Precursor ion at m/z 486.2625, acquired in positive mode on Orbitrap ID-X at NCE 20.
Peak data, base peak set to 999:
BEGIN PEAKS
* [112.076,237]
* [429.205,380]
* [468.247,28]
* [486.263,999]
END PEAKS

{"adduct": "[M+H]+", "neutral_mass": "485.2539", "candidate_formulas": "C23H36F5NO4 (-2.5 ppm), C27H31N7O2 (+2.7 ppm), C16H39N9O4S2 (-2.9 ppm); 69 CHNOPSFCl formulas within 5 ppm", "formula": "C27H31N7O2", "fragments": "429.205 C24H25N6O2+", "class": "Benzene and substituted derivatives / Anilides", "smiles": "c1(-c2ccnc(Nc3cc(NC(=O)C=C)c(N(C)CCNC)cc3OC)n2)cn(C)c2ccccc12"}
